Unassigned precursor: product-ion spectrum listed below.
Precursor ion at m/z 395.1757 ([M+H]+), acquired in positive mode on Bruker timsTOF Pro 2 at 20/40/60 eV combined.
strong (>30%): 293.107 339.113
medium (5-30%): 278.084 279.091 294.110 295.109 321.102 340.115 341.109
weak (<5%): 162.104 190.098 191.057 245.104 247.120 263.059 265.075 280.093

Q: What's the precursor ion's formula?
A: C18H27N4O4S+
Q: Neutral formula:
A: C18H26N4O4S
Q: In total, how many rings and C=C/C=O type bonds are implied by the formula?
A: 8
Q: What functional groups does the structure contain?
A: ester, thioether, pyrimidine
Q: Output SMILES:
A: Cn1c(=O)c2c(SCC(=O)OC(C)(C)C)nc(C(C)(C)C)nc2n(C)c1=O
